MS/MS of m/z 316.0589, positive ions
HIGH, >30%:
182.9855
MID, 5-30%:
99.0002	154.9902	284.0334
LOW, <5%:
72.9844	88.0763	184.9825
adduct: [M+H]+
formula: C13H14ClNO6
precursor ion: C13H15ClNO6+
fragments: 284.0334 C12H11ClNO5+, 182.9855 C8H4ClO3+, 154.9902 C7H4ClO2+, 99.0002 C5H4Cl+, 88.0763 C4H10NO+
smiles: COCCN(CC(=O)O)C(=O)c1cc(Cl)c2c(c1)OCO2
instrument: Bruker timsTOF Pro 2
collision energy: stepped 20/40/60 eV
ccs: 167.0
